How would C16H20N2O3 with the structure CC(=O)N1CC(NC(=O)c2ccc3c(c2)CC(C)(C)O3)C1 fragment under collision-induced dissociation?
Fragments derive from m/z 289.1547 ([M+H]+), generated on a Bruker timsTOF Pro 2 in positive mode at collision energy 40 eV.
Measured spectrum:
248.1287 -> I=0.06, 247.1454 -> I=0.03 C14H19N2O2+, 230.1185 -> I=0.06 C14H16NO2+, 202.1237 -> I=0.04 C13H16NO+, 200.1076 -> I=0.09 C13H14NO+, 175.0757 -> I=1.00 C11H11O2+, 174.0917 -> I=0.13 C11H12NO+, 147.0804 -> I=0.02 C10H11O+, 133.0288 -> I=0.11 C8H5O2+, 116.0711 -> I=0.05, 91.0548 -> I=0.04 C7H7+
